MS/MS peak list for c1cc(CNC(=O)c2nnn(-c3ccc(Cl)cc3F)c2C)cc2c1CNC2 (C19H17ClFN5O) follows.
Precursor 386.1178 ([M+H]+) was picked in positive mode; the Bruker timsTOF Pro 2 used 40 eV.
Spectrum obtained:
(105.070 : 7.6)
(115.055 : 4.8)
(117.058 : 57.0)
(130.066 : 3.4)
(131.074 : 9.7)
(132.081 : 100.0)
(170.017 : 5.2)
(175.087 : 3.0)
(182.017 : 7.7)
(210.012 : 11.5)
(265.114 : 2.2)
CCS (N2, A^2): 212.2
